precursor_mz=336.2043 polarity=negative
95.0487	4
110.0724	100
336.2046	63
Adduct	[M-H]-
Formula	C16H27N5O3
Groups	tertiary amine, urea, morpholine, pyrazole
Smiles	C1COCCN1C(CNC(=O)Nc1cc(C)nn1C)C1CCOC1
Instrument	Bruker timsTOF Pro 2
Collision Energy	20 eV
Ccs	188.9
